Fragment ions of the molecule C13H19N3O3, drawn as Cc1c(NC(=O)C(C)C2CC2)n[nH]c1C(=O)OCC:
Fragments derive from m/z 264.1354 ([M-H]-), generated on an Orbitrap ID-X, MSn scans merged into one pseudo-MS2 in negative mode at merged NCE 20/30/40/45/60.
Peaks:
strong (>30%): 96.0566 [C4H6N3-] 140.0465 [C5H6N3O2-] 264.1348 [C13H18N3O3-]
medium (5-30%): 41.0143 41.9983 [CNO-] 54.0348 [C3H4N-] 79.0301 [C4H3N2-] 112.0767 [C6H10NO-] 137.0720 [C7H9N2O-] 168.0777 [C7H10N3O2-] 192.1138 [C10H14N3O-]
weak (<5%): 52.0191 [C3H2N-] 64.0066 68.0015 236.1035 [C11H14N3O3-]
